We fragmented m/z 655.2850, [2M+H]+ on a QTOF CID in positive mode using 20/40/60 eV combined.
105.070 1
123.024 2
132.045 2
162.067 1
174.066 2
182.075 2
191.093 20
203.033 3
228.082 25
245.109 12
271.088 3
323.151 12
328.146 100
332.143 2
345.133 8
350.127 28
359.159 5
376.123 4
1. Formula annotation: C18H18FN3O2
2. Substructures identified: amide, urea, benzene ring, aryl fluoride
3. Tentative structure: O=C(NCc1cccc(NC(=O)c2cccc(F)c2)c1)NC1CC1
